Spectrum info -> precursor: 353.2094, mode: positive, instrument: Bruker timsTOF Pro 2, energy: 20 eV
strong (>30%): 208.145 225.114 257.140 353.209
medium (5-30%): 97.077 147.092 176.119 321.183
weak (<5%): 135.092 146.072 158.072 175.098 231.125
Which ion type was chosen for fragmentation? [M+H]+
Determine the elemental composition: C19H24N6O
Connectivity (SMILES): COC1CC(c2nc(C)c(C)[nH]2)N(Cc2nncn2-c2ccccc2)C1
